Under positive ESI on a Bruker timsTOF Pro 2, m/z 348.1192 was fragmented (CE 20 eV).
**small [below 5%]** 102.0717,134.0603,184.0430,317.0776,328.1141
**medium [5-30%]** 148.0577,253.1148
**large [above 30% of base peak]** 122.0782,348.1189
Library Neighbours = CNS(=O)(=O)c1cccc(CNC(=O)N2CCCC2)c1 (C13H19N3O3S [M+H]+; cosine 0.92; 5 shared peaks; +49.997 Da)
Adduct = [M+H]+
Neutral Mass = 347.1115
Candidate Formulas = C14H19F2N3O3S (+1.2 ppm), C17H15F6N (+3.0 ppm), C13H24ClF2NO3S (-4.1 ppm), C17H18FN3O2S (+4.5 ppm), C10H19F2N3O8 (-6.0 ppm); 78 CHNOPSFCl formulas within 10 ppm
Formula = C14H19F2N3O3S
Rdbe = 6
Smiles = CNS(=O)(=O)c1cccc(CNC(=O)N2CCCC2C(F)F)c1
